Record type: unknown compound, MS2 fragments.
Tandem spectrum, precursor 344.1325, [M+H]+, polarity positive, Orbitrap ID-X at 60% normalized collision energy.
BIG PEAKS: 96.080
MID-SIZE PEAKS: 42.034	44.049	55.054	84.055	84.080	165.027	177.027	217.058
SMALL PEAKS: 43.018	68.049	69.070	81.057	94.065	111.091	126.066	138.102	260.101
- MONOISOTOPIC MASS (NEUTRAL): 343.1256
- Precursor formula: C14H17F3N5O2+
- Identify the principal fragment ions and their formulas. 96.080 C6H10N+; 84.080 C5H10N+; 55.054 C4H7+
- Peak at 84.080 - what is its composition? C5H10N+
- Which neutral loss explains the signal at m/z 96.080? C8H7F3N4O2
- Hallmark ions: 84.080 = tetrahydropyridinium (piperidine type)
- Chemical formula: C14H16F3N5O2
- Index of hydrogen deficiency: 8
- What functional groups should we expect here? tertiary amine, piperidine, pyrimidine, trifluoromethyl
- What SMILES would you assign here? Cc1nc(CN2CCC(Oc3nccc(C(F)(F)F)n3)CC2)no1
